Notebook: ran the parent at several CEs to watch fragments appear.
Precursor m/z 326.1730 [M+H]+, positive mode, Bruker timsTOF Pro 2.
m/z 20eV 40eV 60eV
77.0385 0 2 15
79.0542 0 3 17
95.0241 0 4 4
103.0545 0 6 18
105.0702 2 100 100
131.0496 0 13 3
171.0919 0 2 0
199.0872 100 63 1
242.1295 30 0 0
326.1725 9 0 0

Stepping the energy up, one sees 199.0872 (C12H11N2O+) lose its lead to 105.0702 (C8H9+).
Fragments: 242.1295 C14H16N3O+, 199.0872 C12H11N2O+, 105.0702 C8H9+, 103.0545 C8H7+, 79.0542 C6H7+, 77.0385 C6H5+
Formula: C16H19N7O
Smiles: CC(NC(=O)c1ccn(CCc2ccccc2)n1)c1nnnn1C
